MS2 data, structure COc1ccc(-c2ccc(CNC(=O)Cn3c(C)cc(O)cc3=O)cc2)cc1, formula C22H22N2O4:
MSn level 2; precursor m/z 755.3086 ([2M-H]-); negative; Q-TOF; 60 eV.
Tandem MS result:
intense: 377.151 [C22H21N2O4-]
moderate: 138.056 [C7H8NO2-], 164.035 [C8H6NO3-], 359.141 [C22H19N2O3-]
faint: 295.109
Collision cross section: 257.4
